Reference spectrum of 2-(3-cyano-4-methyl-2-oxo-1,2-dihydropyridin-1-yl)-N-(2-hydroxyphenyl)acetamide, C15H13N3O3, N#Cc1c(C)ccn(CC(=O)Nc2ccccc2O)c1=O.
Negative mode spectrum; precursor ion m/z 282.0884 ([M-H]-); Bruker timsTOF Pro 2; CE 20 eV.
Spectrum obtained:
above 30% of base peak | 133.0408 [C7H5N2O-] 134.0249 [C7H4NO2-] 173.0359 [C9H5N2O2-] 282.0882 [C15H12N3O3-]
5-30% | 108.0459 [C6H6NO-] 147.0567 [C8H7N2O-] 264.0780 [C15H10N3O2-]
